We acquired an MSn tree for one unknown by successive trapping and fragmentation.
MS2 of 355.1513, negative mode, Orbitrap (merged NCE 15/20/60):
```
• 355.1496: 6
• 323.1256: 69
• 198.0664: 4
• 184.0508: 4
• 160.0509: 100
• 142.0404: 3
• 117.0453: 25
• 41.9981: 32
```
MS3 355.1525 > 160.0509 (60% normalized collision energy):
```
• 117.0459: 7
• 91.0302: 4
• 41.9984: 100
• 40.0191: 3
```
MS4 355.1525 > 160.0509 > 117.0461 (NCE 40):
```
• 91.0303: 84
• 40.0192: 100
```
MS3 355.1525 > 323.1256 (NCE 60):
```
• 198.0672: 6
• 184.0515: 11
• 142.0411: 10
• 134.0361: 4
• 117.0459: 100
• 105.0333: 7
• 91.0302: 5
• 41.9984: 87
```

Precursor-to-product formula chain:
C17H19N6O3- -(C9H13N3O2)-> C8H6N3O- -(CHNO)-> C7H5N2-
C17H19N6O3- -(CH4O)-> C16H15N6O2-
In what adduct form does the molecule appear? [M-H]-. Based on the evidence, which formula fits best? C17H20N6O3. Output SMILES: CCn1c(C2CC(OC)CN2C(=O)c2ccc3nccn3c2)n[nH]c1=O.
